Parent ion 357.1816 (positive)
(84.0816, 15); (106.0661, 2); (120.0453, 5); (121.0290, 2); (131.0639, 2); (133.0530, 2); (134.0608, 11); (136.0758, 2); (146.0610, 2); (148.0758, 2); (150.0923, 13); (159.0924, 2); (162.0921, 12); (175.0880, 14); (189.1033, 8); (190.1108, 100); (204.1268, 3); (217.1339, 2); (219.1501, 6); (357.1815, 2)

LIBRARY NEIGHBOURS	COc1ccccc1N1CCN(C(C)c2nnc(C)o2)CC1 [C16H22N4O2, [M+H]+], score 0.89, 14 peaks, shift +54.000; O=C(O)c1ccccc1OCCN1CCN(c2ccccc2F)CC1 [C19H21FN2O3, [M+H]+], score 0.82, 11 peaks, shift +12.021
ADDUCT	[M+H]+
FORMULA	C20H24N2O4
SMILES	COc1ccccc1N1CCN(CCOc2ccccc2C(=O)O)CC1
NAME	2-{2-[4-(2-methoxyphenyl)piperazin-1-yl]ethoxy}benzoic acid
INSTRUMENT	Bruker timsTOF Pro 2
COLLISION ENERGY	40 eV
CCS	184.1
